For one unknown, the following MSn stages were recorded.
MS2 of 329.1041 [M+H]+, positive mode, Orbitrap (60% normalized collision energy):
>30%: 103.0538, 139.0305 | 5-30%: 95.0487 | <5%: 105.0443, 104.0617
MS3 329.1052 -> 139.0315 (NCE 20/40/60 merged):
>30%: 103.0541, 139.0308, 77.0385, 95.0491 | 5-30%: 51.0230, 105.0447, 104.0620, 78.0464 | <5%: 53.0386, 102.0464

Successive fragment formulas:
C18H18ClN2O2+ -(C10H10N2O2)-> C8H8Cl+
Formula: C18H17ClN2O2
Smiles: O=C1CC(NCCc2ccccc2Cl)C(=O)N1c1ccccc1
